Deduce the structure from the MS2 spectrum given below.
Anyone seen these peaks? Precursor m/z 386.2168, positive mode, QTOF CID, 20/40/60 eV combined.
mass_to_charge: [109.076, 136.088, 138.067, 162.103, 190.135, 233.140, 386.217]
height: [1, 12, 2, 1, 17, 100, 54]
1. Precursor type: [M+H]+
2. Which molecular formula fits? C18H26F3N5O
3. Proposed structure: C1CN(c2cc(C)nc(C)n2)CCC1NC(=O)N1CCC(C(F)(F)F)CC1
